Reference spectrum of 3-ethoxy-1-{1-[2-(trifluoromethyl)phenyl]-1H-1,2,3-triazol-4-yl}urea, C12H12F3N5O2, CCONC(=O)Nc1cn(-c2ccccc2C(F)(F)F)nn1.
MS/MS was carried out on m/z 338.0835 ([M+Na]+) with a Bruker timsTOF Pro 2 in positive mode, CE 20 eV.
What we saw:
# Dominant [over 30%]
222.0383 [C9H5N5NaO+],223.0454,338.0860 [C12H12F3N5NaO2+]
# Intermediate [5 to 30%]
203.0406,211.0902,211.0961,265.0380,265.0451
# Minor [up to 5%]
200.0558,224.0549,265.0304
Ion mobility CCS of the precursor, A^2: 177.6
